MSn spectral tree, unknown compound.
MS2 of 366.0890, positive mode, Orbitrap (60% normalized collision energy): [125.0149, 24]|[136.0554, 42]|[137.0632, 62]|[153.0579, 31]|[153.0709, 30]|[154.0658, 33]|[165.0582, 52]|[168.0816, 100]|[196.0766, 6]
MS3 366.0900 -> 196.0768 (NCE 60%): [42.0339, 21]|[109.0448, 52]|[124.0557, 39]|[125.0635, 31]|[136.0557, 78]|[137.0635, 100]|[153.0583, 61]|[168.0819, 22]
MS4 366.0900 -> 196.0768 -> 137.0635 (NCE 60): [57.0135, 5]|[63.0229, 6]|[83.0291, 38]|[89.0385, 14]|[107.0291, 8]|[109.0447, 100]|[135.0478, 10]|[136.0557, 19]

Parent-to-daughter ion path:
C18H18ClFNO4+ -(C8H7ClO2)-> C10H11FNO2+ -(C2H3O2)-> C8H8FN+
How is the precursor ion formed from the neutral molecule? [M+H]+
Give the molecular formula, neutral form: C18H17ClFNO4
Which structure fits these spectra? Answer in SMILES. COc1ccc(N2Cc3cc(Cl)cc(OC)c3OC(C)C2=O)cc1F
